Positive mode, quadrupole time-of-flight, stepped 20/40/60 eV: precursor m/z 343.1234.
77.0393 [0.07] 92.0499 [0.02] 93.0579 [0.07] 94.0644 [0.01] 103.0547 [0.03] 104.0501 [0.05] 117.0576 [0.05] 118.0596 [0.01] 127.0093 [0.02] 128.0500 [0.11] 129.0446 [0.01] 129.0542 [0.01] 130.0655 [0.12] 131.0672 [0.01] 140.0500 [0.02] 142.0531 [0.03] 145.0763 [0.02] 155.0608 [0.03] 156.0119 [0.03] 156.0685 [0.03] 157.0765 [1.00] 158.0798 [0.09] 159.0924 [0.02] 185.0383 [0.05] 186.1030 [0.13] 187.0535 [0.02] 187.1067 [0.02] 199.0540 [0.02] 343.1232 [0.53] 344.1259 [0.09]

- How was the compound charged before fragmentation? [M+H]+
- Determine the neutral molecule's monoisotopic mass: 342.1150
- Neutral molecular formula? C17H18N4O2S
- Which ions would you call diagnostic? 77.0393 = phenyl
- Structure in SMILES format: Cc1ccncc1S(=O)(=O)N(C)Cc1cnn(-c2ccccc2)c1
- What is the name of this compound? N,4-dimethyl-N-[(1-phenyl-1H-pyrazol-4-yl)methyl]pyridine-3-sulfonamide
